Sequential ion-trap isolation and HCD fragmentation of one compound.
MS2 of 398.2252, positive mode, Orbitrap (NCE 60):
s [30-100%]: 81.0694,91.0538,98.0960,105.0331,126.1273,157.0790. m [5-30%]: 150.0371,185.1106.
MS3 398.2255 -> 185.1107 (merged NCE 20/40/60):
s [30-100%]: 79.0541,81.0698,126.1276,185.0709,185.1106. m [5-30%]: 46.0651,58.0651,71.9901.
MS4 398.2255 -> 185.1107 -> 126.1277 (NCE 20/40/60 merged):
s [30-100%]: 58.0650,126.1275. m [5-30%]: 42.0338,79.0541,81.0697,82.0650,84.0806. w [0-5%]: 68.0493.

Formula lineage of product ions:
C23H32N3OS+ -(C14H15NO)-> C9H17N2S+ -(CHNS)-> C8H16N+
Q: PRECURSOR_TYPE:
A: [M+H]+
Q: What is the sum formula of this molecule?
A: C23H31N3OS
Q: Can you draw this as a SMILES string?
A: CN(C)C1CCCCC1NC(=S)NC(c1ccccc1)C(O)c1ccccc1
